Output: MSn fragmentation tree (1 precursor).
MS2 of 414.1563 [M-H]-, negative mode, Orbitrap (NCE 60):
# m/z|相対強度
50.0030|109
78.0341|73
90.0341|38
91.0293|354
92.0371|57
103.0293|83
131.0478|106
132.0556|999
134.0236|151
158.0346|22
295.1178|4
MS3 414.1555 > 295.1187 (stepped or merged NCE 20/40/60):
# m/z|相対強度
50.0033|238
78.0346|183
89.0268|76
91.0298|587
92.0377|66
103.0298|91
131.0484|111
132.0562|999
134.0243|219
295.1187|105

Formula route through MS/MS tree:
C23H20N5O3- -(C7H5NO)-> C16H15N4O2-
FORMULA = C23H21N5O3
SMILES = CCOc1ccc(NC(=O)Cc2nnc3ccc(C(=O)Nc4ccccc4)cn23)cc1
NAME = 3-{[(4-ETHOXYPHENYL)CARBAMOYL]METHYL}-N-PHENYL-[1,2,4]TRIAZOLO[4,3-A]PYRIDINE-6-CARBOXAMIDE
